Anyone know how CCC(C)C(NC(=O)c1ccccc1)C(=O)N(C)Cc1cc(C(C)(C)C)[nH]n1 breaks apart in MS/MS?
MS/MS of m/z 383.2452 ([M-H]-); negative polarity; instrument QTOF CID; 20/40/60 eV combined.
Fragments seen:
strong | 247.145
medium | 169.099	190.075	216.104	383.246
weak | 112.027	166.135	229.135
